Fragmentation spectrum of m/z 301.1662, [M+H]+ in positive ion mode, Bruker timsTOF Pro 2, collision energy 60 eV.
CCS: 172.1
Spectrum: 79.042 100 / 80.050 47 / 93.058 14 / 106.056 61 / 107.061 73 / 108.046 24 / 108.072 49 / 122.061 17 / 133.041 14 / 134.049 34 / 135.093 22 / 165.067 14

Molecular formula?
C16H20N4O2
Write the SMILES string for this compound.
CCC(NC(=O)NCc1ccc(OC)nc1)c1ccncc1
